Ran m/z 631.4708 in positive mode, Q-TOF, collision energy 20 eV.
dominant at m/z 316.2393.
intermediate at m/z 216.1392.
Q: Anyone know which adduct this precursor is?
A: [2M+H]+
Q: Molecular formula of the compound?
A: C19H29N3O
Q: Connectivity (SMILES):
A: CC1CCC(Nc2ccc(C(=O)N3CCN(C)CC3)cc2)CC1
